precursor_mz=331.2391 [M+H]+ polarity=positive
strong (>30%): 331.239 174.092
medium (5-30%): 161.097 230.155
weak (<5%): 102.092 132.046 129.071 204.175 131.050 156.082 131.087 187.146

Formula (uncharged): C20H30N2O2
Exercise: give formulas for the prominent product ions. 230.155 C15H20NO+; 204.175 C14H22N+; 174.092 C11H12NO+; 129.071 C10H9+; 102.092 C5H12NO+
Anyone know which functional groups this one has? urea, benzene ring, pyrrolidine
Structure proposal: C1(c2ccc(C(C)(C)C)cc2)CCCN1C(=O)NCC1CCOC1
Which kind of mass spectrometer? Bruker timsTOF Pro 2
Which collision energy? 20/40/60 eV combined
